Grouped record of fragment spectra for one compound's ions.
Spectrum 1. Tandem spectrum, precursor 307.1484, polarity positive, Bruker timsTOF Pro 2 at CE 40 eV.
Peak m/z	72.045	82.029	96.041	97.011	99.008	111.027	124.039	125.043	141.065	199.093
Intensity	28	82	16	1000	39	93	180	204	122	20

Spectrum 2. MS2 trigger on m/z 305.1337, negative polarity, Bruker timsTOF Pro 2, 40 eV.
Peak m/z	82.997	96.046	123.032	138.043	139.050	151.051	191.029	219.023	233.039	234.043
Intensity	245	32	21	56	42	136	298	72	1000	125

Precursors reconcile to 306.1411 from 307.1484 as [M+H]+, 306.1410 from 305.1337 as [M-H]-.
formula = C16H22N2O2S
fragments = from the [M+H]+ precursor, 141.065 C6H9N2O2+, 124.039 C6H6NO2+, 97.011 C5H5S+, 82.029 C4H4NO+
smiles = CCC(CC)C(NC(=O)c1c(C)noc1C)c1cccs1
name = N-[2-ethyl-1-(thiophen-2-yl)butyl]-3,5-dimethyl-1,2-oxazole-4-carboxamide
